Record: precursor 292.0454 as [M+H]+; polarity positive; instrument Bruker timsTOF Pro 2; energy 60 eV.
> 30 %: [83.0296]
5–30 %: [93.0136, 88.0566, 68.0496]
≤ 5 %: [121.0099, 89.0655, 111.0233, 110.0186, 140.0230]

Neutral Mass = 291.0377
Candidate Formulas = C11H11F2NO4S (+1.5 ppm), C7H14ClNO9 (+8.3 ppm), C8H11FN5O2PS (+9.0 ppm), C11H12ClF2N3S (-9.4 ppm); 53 CHNOPSFCl formulas within 10 ppm
Formula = C11H11F2NO4S
Fragments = 93.0136 C6H2F+; 89.0655 C4H8FN+; 88.0566 C4H7FN+; 68.0496 C4H6N+
Smiles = O=C(O)c1ccc(S(=O)(=O)N2CCC(F)C2)cc1F
